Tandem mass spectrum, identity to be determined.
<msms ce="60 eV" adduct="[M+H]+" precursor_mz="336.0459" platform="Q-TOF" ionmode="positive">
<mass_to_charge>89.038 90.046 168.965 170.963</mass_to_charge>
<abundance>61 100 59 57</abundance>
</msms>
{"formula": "C13H14BrN5O", "smiles": "O=C(Cn1cnnn1)N(Cc1ccccc1Br)C1CC1"}
